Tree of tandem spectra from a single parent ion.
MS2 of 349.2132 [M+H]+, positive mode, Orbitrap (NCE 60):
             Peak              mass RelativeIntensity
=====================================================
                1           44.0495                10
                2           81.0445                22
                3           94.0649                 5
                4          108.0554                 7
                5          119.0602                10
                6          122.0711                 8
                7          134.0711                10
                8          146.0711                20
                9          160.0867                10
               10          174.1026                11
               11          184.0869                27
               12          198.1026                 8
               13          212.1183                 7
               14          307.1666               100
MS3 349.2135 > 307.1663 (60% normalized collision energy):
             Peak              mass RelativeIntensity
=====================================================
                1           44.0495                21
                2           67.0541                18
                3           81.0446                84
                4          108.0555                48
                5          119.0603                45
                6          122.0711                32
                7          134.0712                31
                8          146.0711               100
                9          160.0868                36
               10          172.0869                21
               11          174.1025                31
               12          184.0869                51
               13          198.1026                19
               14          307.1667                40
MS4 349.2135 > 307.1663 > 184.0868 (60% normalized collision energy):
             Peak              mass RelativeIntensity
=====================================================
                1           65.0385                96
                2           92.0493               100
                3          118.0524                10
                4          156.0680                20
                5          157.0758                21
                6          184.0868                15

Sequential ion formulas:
C20H25N6+ -(C3H6)-> C17H19N6+ -(C6H9N3)-> C11H10N3+
Question: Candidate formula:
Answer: C20H24N6
Question: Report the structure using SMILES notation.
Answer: CC(C)n1c(N2CC3CN(c4ccncn4)CC3C2)nc2ccccc21
